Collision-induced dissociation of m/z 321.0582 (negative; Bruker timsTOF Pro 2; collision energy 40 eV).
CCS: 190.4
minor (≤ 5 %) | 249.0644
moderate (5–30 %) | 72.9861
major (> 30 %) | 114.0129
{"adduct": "[M-H]-", "candidate_formulas": "C14H15ClN4OS (-0.1 ppm), C7H14F4N6S2 (-0.8 ppm), C13H20Cl2N2OS (-5.8 ppm); 92 CHNOPSFCl formulas within 10 ppm", "formula": "C14H15ClN4OS", "name": "1-[(4-chlorophenyl)(cyclopropyl)methyl]-3-(5-methyl-1,3,4-thiadiazol-2-yl)urea", "smiles": "Cc1nnc(NC(=O)NC(c2ccc(Cl)cc2)C2CC2)s1"}
